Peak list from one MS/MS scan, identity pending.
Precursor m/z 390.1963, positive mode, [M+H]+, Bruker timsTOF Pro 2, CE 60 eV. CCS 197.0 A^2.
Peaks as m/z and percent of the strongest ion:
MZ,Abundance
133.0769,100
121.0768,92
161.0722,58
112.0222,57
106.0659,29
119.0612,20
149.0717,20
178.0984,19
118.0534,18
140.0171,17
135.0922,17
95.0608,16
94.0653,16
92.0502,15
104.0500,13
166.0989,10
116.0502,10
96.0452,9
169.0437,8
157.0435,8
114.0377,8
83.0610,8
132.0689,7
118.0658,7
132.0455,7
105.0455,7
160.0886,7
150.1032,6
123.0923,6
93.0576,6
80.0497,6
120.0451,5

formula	C19H27N5O2S
groups	amide; lactam; pyrazole; thiazole
smiles	CCc1ncc(C(=O)NCC2CC(=O)N(C(C)(C)C)C2c2cnn(C)c2)s1
